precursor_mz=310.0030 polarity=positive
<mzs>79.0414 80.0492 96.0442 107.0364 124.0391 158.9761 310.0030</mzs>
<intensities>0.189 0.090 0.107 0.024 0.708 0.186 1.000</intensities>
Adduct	[M+H]+
Candidate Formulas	C14H9Cl2NO3 (-0.7 ppm), C9H8FNO8S (+0.8 ppm), C9H12Cl2F3NOS (-3.7 ppm), C10H10ClFNO5P (-3.9 ppm); 31 CHNOPSFCl formulas within 5 ppm
Formula	C14H9Cl2NO3
Fragments	158.9761 C7H5Cl2+; 124.0391 C6H6NO2+; 96.0442 C5H6NO+; 80.0492 C5H6N+; 79.0414 C5H5N+
Groups	ester, ketone, benzene ring, pyridine, aryl chloride
Smiles	O=C(COC(=O)c1ccncc1)c1ccc(Cl)c(Cl)c1
Instrument	Orbitrap ID-X
Collision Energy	merged NCE 20/45/60
